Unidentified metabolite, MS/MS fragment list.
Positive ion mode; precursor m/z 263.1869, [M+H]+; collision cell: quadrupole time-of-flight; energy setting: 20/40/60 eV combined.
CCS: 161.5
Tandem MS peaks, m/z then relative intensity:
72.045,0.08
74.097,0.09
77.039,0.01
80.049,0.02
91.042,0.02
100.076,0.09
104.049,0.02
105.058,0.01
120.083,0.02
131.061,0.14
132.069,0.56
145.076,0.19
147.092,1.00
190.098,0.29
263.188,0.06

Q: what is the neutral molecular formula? C14H22N4O
Structure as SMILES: CCN(CC)C(=O)NC(c1nccc(C)n1)C1CC1
